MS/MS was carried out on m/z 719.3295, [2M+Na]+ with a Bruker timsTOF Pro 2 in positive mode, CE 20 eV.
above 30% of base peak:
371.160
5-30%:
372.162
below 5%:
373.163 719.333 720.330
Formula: C19H20N6O
